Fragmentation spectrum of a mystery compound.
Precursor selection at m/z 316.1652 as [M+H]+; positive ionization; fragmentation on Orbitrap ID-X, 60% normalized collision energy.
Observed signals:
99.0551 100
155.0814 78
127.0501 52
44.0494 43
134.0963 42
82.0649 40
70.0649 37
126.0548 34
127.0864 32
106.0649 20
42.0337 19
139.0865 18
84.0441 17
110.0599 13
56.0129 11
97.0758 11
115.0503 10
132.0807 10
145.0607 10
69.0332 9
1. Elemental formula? C17H21N3O3
2. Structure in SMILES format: CC1Cc2ccccc2N1C(=O)CCCN1C(=O)CN(C)C1=O
3. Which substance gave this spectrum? 1-methyl-3-[4-(2-methyl-2,3-dihydro-1H-indol-1-yl)-4-oxobutyl]imidazolidine-2,4-dione
